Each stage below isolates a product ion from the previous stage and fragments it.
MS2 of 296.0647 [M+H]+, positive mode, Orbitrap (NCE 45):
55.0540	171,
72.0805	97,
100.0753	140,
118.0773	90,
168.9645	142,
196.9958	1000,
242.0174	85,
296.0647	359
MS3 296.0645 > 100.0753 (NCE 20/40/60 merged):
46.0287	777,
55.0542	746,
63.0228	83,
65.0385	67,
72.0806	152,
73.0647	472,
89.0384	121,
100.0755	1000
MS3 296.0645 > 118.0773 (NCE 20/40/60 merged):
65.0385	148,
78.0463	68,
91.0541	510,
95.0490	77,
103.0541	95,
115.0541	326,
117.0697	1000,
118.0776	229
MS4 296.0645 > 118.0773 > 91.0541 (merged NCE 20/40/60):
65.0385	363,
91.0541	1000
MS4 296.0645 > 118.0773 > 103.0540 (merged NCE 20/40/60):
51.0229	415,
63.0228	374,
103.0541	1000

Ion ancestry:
C14H19BrNO+ -(C9H9Br)-> C5H10NO+
C14H19BrNO+ -(C5H9BrNO)-> C9H10+ -(C2H3)-> C7H7+
C14H19BrNO+ -(C5H9BrNO)-> C9H10+ -(CH3)-> C8H7+
What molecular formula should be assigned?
C14H18BrNO
Translate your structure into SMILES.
CC1(C)COC(C(C)(C)c2ccc(Br)cc2)=N1
